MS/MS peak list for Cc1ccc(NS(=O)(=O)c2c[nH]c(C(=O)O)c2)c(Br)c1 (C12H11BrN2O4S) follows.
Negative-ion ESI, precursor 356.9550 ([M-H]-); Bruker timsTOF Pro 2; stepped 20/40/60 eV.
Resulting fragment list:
mz           Rel. Int.    annotation
312.9657     100          C11H10BrN2O2S-
78.9195      64           Br-
356.9550     61           C12H10BrN2O4S-
182.9693     31           C7H6BrN-
128.9884     25           C4H3NO2S-
81.0222      10           C4H3NO-
246.9312     7            C7H6BrNO2S-
246.9271     3
172.9770     2
66.0345      2            C4H4N-
CCS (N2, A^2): 166.0
